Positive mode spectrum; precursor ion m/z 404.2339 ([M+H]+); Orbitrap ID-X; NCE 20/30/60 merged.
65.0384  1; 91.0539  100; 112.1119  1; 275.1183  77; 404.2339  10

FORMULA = C25H29N3O2
PRECURSOR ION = C25H30N3O2+
DIAGNOSTIC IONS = 91.0539 = benzyl/tropylium
SMILES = Cc1ccc(-c2nn(Cc3ccccc3)cc2C(=O)N2CCCC(C)(CO)C2)cc1
